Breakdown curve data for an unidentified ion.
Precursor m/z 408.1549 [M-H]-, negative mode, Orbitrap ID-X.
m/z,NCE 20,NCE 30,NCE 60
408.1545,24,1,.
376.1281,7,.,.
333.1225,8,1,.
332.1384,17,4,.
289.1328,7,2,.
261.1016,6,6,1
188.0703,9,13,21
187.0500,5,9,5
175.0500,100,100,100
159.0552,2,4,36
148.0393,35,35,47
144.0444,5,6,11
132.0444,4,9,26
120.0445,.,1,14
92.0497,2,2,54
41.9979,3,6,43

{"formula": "C22H23N3O5", "class": "Carboxylic acids and derivatives / Amino acids, peptides, and analogues", "smiles": "COC(=O)C(Cc1ccccc1)NC(=O)CCC1NC(=O)c2ccccc2NC1=O"}
